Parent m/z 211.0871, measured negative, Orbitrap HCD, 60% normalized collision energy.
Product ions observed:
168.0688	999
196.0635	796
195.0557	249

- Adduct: [M-H]-
- Formula: C13H12N2O
- MS2 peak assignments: 196.0635 C12H8N2O-, 195.0557 C12H7N2O-, 168.0688 C11H8N2-
- What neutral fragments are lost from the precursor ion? CH3 (a methyl radical) to 196.0635
- What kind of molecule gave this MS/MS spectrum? Alkaloids and derivatives / Harmala alkaloids
- Which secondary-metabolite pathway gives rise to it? Alkaloids / Tryptophan alkaloids / Carboline alkaloids
- Structure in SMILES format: COc1ccc2c(c1)[nH]c1c(C)nccc12
- Chemical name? Harmine
- Reported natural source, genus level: Peganum
